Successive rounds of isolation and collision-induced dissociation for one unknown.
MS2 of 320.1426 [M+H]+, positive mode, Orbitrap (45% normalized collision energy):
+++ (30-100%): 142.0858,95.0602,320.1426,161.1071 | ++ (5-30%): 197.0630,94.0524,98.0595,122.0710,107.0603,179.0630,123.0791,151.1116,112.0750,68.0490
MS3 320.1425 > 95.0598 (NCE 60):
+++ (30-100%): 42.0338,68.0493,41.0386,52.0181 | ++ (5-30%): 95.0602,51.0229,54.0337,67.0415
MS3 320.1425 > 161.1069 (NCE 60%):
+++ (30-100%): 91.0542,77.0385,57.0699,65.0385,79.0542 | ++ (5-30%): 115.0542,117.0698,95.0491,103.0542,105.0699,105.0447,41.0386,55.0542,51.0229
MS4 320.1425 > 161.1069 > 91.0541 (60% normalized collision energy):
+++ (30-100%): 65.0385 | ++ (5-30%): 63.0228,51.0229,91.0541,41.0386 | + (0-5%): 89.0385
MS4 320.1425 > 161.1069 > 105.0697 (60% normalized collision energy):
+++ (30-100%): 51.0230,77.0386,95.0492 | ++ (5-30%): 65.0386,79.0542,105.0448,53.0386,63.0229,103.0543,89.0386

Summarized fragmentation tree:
C16H22N3O2S+ -(C11H15NO2S)-> C5H7N2+
Formula	C16H21N3O2S
Smiles	CC(C)(C)c1ccc(S(=O)(=O)N2CCc3nc[nH]c3C2)cc1
